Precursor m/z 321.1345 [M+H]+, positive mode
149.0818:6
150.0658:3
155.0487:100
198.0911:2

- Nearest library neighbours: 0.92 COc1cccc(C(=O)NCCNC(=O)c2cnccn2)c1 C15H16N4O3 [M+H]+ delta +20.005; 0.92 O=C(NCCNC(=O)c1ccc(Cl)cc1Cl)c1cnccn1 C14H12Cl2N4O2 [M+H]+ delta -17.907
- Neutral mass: 320.1273
- What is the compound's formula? C18H16N4O2
- Putative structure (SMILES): O=C(NCCNC(=O)c1cnccn1)c1ccc2ccccc2c1
- Instrument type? Orbitrap ID-X
- CE: NCE 30
